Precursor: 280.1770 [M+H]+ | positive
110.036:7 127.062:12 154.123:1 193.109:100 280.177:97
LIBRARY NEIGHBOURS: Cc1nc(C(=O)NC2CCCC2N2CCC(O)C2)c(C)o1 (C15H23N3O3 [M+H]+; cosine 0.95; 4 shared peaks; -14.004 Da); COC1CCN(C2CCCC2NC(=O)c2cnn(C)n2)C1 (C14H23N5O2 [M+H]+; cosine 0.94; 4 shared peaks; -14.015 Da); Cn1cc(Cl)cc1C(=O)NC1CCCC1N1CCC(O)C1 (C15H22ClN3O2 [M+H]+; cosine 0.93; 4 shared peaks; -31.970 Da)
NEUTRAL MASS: 279.1695
FORMULA: C13H21N5O2
SMILES: C1CCC(NC(=O)c2cnn(C)n2)C1N1CCC(O)C1
INSTRUMENT: Bruker timsTOF Pro 2
COLLISION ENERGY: 20 eV
CCS: 166.1
